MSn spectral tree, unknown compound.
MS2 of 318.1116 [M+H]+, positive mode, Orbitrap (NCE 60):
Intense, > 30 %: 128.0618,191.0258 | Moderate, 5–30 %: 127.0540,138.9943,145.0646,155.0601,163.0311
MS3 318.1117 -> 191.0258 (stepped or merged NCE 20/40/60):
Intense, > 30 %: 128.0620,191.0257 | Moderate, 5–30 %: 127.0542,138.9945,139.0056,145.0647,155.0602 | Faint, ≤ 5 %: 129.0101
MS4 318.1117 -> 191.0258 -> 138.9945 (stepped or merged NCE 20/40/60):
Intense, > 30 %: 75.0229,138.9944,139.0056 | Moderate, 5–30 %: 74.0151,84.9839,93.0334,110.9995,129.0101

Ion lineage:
C15H17ClN5O+ -(C4H9N5)-> C11H8ClO+ -(C4H4)-> C7H4ClO+
What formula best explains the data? C15H16ClN5O. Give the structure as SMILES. CCCn1nnnc1NCc1ccc(-c2ccccc2Cl)o1.
